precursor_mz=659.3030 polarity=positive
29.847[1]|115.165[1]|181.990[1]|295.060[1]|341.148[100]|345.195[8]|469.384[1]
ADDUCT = [2M+Na]+
FORMULA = C17H22N2O4
INSTRUMENT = Bruker timsTOF Pro 2
COLLISION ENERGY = 60 eV
CCS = 256.4
